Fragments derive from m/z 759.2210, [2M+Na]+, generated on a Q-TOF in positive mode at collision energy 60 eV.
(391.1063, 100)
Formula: C23H16N2O3
Fragments: 391.1063 C23H16N2NaO3+
Rdbe: 17
